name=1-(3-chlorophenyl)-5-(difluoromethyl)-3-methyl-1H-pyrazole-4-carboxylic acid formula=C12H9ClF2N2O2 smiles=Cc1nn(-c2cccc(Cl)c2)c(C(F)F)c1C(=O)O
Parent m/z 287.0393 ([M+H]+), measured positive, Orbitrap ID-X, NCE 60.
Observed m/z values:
75.023 : 45 = C6H3+, 129.010 : 92, 139.005 : 90, 147.048 : 100, 152.026 : 45, 168.068 : 53, 203.037 : 48 = C11H8ClN2+, 219.032 : 92 = C11H8ClN2O+
